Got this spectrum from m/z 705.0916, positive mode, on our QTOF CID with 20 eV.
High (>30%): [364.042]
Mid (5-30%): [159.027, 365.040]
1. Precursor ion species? [2M+Na]+
2. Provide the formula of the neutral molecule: C13H15N3O4S2
3. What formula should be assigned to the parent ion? C26H30N6NaO8S4+
4. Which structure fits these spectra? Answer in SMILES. COc1ccc2nc(NC(=O)NC3CCS(=O)(=O)C3)sc2c1
